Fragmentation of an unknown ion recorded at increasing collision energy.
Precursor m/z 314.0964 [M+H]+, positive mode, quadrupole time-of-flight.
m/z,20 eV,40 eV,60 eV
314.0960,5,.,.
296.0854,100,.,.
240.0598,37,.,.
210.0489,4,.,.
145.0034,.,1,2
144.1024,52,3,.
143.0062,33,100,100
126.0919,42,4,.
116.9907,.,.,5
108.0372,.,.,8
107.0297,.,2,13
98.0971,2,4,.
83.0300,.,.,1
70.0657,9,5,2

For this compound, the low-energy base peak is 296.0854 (C15H16ClFNO2+) and the high-energy base peak is 143.0062 (C7H5ClF+).
FORMULA: C15H17ClFNO3
SMILES: CC(CN(C(=O)Cc1c(F)cccc1Cl)C1CC1)C(=O)O
